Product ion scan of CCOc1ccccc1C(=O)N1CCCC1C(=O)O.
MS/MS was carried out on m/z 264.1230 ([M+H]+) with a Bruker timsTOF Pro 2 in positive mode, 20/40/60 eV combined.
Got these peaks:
INTENSE (over 30%):
121.029 [C7H5O2+]; 121.065 [C8H9O+]; 149.060 [C9H9O2+]
MODERATE (5 to 30%):
77.039 [C6H5+]; 93.034 [C6H5O+]; 103.055 [C8H7+]; 131.050 [C9H7O+]
FAINT (up to 5%):
91.055 [C7H7+]; 93.070 [C7H9+]; 264.123 [C14H18NO4+]
